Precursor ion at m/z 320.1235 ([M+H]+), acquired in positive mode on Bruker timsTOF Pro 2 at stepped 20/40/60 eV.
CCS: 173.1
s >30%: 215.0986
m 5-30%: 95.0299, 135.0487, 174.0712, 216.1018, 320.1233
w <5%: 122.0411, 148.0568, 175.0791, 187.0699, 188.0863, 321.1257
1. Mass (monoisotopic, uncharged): 319.1155
2. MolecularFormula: C16H18FN3OS
3. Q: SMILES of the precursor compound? c1cc(-n2nc(CSCCC(N)=O)c3c2CCC3)ccc1F
